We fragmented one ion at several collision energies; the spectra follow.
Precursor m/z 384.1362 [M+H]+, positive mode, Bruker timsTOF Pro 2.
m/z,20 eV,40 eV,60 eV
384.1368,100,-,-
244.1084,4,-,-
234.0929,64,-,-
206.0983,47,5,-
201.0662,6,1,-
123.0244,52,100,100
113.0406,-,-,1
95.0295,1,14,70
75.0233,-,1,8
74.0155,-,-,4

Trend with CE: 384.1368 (C20H19FN3O4+) dominant early, 123.0244 (C7H4FO+) dominant late.
Q: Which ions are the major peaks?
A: 234.0929 C13H13FNO2+, 206.0983 C12H13FNO+, 123.0244 C7H4FO+, 95.0295 C6H4F+
Q: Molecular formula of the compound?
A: C20H18FN3O4
Q: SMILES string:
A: O=C(Nc1ccc2oc(=O)[nH]c2c1)C1CCN(C(=O)c2ccc(F)cc2)CC1
